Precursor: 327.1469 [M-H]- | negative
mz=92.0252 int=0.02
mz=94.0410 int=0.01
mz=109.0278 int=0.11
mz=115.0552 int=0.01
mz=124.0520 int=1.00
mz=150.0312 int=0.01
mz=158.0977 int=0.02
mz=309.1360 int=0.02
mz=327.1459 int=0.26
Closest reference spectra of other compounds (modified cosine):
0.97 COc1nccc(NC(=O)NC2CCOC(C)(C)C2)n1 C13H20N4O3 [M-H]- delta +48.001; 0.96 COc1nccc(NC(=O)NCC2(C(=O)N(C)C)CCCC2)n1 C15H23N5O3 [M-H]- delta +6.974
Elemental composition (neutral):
C17H20N4O3
Putative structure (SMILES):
COc1nccc(NC(=O)N(CCO)C2CCc3ccccc32)n1
MS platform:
Bruker timsTOF Pro 2
CE:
stepped 20/40/60 eV
Collision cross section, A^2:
182.8
